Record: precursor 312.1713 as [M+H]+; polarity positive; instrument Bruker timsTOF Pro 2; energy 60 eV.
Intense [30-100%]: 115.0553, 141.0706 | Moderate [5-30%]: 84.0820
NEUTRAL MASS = 311.1634
CANDIDATE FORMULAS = C9H23FN7O2P (+1.7 ppm), C18H21N3O2 (+2.1 ppm), C8H19F2N9O2 (+3.4 ppm), C8H22FN9OS (-3.8 ppm), C14H27ClFNO3 (-7.5 ppm); 26 CHNOPSFCl formulas within 10 ppm
FORMULA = C18H21N3O2
DIAGNOSTIC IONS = 84.0820 = tetrahydropyridinium (piperidine type)
GROUPS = amide; urea; benzene ring; piperidine
SMILES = NC(=O)NC1CCN(C(=O)Cc2cccc3ccccc23)CC1
